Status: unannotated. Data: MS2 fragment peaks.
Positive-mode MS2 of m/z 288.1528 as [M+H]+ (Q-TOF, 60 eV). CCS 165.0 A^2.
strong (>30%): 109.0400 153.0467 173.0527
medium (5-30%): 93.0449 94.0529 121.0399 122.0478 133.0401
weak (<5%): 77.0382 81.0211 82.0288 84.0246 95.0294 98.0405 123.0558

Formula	C13H19F2N3O2
Smiles	Cc1nn(CC(F)F)cc1C(=O)N(C)C1CCCC1O
